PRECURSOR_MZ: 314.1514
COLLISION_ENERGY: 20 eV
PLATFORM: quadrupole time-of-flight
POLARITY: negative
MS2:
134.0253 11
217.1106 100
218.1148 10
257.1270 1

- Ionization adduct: [M-H]-
- What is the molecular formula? C17H21N3O3
- Which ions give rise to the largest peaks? 217.1106 C13H15NO2-, 134.0253 C7H4NO2-
- Functional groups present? amide, benzene ring
- Structure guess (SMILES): Cc1nnc(COc2ccc(NC(=O)C3CCCCC3)cc2)o1
